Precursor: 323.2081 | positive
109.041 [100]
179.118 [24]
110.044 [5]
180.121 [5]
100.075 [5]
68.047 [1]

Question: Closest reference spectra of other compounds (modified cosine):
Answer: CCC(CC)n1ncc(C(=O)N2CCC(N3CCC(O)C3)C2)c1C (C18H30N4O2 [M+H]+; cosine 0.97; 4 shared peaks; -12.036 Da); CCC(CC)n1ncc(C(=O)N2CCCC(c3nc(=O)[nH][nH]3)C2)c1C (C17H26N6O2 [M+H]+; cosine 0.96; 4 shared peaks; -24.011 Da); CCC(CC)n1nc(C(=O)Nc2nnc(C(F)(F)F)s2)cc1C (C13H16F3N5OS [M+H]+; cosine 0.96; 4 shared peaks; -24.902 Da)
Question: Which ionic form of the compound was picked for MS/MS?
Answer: [M+H]+
Question: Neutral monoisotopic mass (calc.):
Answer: 322.2005
Question: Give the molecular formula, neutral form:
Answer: C16H26N4O3
Question: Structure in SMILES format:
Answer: CCC(CC)n1ncc(C(=O)N2CC(OC)CC2C(N)=O)c1C
Question: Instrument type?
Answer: Bruker timsTOF Pro 2
Question: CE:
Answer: 40 eV
Question: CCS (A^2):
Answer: 178.4
